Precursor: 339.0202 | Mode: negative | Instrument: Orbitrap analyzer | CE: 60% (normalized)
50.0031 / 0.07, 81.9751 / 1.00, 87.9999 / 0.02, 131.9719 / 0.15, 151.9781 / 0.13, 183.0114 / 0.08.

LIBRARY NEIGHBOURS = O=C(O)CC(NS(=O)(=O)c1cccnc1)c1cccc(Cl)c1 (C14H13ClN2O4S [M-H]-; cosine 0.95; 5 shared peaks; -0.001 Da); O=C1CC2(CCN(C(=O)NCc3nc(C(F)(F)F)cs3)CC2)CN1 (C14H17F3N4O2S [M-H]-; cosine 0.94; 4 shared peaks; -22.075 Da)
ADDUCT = [M-H]-
FORMULA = C10H11F3N4O2S2
FRAGMENTS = 151.9781 C4HF3NS-, 131.9719 C4F2NS-, 81.9751 C3NS-
SMILES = Cc1cnn(C)c1S(=O)(=O)NCc1nc(C(F)(F)F)cs1
